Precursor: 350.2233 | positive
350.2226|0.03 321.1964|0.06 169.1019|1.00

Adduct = [M+H]+
Neutral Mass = 349.2154
Candidate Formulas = C22H27N3O (+1.7 ppm), C14H28F5N3O (+2.2 ppm), C12H25F2N9O (+2.9 ppm), C16H29F2N3O3 (-4.8 ppm); 20 CHNOPSFCl formulas within 10 ppm
Formula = C22H27N3O
Fragments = 321.1964 C21H25N2O+, 169.1019 C13H13+
Smiles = CCc1ccc2ccccc2c1CNCC1CCOC1c1ccnn1C
Instrument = Bruker timsTOF Pro 2
Collision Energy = 20 eV
Ccs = 187.9
